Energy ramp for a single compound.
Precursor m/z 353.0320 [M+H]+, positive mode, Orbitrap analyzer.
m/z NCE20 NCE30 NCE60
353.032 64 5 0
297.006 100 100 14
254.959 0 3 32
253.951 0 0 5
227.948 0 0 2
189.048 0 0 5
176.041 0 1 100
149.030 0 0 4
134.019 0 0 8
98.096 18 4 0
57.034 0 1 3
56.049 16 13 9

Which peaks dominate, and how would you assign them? 297.006 C12H14BrN2S+, 254.959 C9H8BrN2S+, 98.096 C6H12N+, 56.049 C3H6N+. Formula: C15H17BrN2OS. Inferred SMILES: CCCN(C(=O)CC)c1nc(-c2cccc(Br)c2)cs1. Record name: N-[4-(3-bromophenyl)-1,3-thiazol-2-yl]-N-propylpropanamide.
